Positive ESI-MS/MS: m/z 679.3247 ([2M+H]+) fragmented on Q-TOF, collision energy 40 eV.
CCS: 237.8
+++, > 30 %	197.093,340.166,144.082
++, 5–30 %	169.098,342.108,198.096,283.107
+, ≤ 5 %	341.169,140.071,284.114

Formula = C19H21N3O3
Fragments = 340.166 C19H22N3O3+; 283.107 C16H15N2O3+; 197.093 C9H13N2O3+; 169.098 C8H13N2O2+; 144.082 C10H10N+
Groups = amide; lactam; benzene ring
Name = 2-[(1-ethyl-5-oxopyrrolidin-3-yl)formamido]-N-(naphthalen-1-yl)acetamide
Smiles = CCN1CC(C(=O)NCC(=O)Nc2cccc3ccccc23)CC1=O
